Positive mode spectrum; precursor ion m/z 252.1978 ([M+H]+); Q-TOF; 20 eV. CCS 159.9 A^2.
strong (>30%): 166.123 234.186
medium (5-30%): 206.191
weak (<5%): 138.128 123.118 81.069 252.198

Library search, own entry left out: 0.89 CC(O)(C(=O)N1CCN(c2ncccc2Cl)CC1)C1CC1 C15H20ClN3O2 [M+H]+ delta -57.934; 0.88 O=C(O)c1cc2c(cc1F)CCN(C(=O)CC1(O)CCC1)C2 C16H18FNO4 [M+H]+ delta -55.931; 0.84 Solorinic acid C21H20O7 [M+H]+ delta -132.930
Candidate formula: C15H25NO2
Which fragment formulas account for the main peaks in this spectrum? 234.186 C15H24NO+, 206.191 C14H24N+, 166.123 C10H16NO+, 138.128 C9H16N+, 123.118 C9H15+, 81.069 C6H9+
Functional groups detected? amide, alcohol, piperidine
Putative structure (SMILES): C1CC1C(C)(O)C(=O)N1CCC2(CCCC2)CC1
